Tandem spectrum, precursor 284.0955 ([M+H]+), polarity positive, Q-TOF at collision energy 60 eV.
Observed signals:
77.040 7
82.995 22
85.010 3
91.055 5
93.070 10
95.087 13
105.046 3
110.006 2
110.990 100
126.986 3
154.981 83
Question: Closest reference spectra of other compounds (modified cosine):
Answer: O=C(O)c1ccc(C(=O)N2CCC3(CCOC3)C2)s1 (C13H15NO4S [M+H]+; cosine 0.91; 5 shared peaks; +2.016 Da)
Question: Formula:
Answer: C13H17NO4S
Question: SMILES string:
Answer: CCC1CC(NC(=O)c2ccc(C(=O)O)s2)CCO1
